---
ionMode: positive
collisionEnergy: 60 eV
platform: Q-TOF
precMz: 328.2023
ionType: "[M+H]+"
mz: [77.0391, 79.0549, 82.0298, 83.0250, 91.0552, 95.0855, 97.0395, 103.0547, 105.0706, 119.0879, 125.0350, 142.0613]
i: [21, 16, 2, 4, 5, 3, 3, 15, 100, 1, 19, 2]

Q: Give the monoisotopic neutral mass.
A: 327.1947
Q: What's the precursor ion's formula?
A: C19H26N3O2+
Q: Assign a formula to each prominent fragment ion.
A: 125.0350 C5H5N2O2+, 105.0706 C8H9+, 103.0547 C8H7+, 79.0549 C6H7+, 77.0391 C6H5+
Q: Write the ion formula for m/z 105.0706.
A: C8H9+
Q: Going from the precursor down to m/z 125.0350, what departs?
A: C14H21N
Q: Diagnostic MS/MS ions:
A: 77.0391 = phenyl
Q: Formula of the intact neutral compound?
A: C19H25N3O2
Q: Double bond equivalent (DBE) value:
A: 9
Q: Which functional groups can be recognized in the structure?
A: amide; benzene ring
Q: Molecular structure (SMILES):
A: Cc1nnc(CC(=O)NCC2(c3ccccc3C)CCCCC2)o1
